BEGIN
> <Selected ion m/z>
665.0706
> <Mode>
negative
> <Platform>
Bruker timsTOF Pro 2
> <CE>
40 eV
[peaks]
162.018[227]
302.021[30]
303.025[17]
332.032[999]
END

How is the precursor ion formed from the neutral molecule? [2M-H]-
Which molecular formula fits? C12H10F3N3O3S
Fragment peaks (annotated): 332.032 C12H9F3N3O3S-
